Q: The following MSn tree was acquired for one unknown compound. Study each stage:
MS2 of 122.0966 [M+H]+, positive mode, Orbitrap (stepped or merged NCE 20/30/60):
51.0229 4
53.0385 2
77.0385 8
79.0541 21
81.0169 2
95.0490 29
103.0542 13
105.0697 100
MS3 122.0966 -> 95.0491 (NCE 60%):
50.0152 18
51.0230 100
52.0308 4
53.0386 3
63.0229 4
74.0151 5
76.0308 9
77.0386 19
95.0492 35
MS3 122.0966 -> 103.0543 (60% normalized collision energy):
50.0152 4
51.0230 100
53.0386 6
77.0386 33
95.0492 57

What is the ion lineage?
C8H12N+ -(H5N)-> C8H7+
{"formula": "C8H11N", "class": "Phenethylamines", "smiles": "NCCc1ccccc1", "name": "Phenethylamine", "reported_from": "Senegalia berlandieri, Homo sapiens, Desmodium triflorum, Alhagi maurorum and others"}
